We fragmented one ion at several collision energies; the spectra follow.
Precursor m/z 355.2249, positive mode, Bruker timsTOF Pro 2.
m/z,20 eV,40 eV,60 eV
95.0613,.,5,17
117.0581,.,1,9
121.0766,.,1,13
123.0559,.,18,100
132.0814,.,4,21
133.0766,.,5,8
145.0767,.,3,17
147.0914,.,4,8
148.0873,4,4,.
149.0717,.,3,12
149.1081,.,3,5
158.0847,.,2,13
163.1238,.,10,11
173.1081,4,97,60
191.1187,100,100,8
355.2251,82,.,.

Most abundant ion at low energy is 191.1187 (C11H15N2O+); at high energy it is 123.0559 (C6H7N2O+).
ADDUCT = [M+H]+
FRAGMENTS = 191.1187 C11H15N2O+, 173.1081 C11H13N2+, 163.1238 C10H15N2+, 158.0847 C10H10N2+, 149.0717 C8H9N2O+, 145.0767 C9H9N2+, 132.0814 C9H10N+, 123.0559 C6H7N2O+
FORMULA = C19H26N6O
SMILES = Cn1cc(C(=O)N2CCCC2c2ccc(N)nn2)c(C2CCCCC2)n1
